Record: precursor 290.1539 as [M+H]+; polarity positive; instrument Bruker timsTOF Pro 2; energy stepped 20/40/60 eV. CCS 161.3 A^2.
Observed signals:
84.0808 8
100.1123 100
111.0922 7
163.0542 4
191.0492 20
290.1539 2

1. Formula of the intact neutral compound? C12H23N3O3S
2. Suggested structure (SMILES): O=C1NCCCCC1NS(=O)(=O)N1CCCCCC1
